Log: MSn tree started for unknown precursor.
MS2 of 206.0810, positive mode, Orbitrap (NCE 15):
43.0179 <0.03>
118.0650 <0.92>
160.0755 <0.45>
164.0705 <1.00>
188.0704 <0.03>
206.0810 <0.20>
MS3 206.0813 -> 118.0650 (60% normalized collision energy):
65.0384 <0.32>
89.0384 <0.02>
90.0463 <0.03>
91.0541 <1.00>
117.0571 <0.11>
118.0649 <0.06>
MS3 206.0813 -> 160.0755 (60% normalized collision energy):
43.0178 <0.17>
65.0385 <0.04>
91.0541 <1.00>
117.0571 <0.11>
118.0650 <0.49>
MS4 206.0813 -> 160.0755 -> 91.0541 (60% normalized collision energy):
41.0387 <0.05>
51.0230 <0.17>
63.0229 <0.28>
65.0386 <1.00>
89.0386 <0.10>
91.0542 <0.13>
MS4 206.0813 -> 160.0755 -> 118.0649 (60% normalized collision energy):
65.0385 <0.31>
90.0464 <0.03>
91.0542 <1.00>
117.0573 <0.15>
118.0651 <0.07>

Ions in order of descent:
C11H12NO3+ -(C3H4O3)-> C8H8N+
C11H12NO3+ -(CH2O2)-> C10H10NO+ -(C3H3NO)-> C7H7+
C11H12NO3+ -(CH2O2)-> C10H10NO+ -(C2H2O)-> C8H8N+
adduct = [M+H]+
formula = C11H11NO3
smiles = CC(=O)N1c2ccccc2CC1C(=O)O
